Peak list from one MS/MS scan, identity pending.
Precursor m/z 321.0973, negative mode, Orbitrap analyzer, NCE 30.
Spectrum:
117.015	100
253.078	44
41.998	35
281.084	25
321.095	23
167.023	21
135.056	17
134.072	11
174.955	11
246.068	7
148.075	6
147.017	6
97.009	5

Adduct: [M-H]-. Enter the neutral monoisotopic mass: 322.1053. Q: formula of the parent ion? C12H13F4N4O2-. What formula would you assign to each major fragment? 281.084 C12H11F2N4O2-; 167.023 C5H3F4N2-; 41.998 CNO-. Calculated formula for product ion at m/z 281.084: C12H11F2N4O2-. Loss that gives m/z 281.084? F2H2. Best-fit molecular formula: C12H14F4N4O2. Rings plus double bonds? 6. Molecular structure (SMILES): Cc1cc(C)n(CC(=O)N2N=C(C(F)F)CC2(O)C(F)F)n1.
